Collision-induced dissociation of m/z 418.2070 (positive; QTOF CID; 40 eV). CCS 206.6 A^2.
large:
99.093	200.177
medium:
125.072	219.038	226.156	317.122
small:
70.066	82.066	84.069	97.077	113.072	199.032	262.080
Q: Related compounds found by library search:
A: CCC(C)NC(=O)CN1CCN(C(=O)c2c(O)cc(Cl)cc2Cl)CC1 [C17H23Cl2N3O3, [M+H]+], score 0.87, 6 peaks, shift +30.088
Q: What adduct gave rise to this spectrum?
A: [M+H]+
Q: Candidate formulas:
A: C18H26F3N5O3 (+2.3 ppm), C18H32N3O6P (-7.5 ppm), C25H30ClF2N (-9.0 ppm); 98 CHNOPSFCl formulas within 10 ppm
Q: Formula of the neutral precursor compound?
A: C18H26F3N5O3
Q: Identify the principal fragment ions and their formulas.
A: 317.122 C13H16F3N4O2+, 219.038 C8H6F3N2O2+, 200.177 C10H22N3O+, 99.093 C5H11N2+, 70.066 C4H8N+
Q: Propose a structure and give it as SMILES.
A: C1CN(CC(=O)NC(C)CC)CCN1C(=O)Nc1ccc(OCC(F)(F)F)nc1
Q: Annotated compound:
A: 4-{[(butan-2-yl)carbamoyl]methyl}-N-[6-(2,2,2-trifluoroethoxy)pyridin-3-yl]piperazine-1-carboxamide
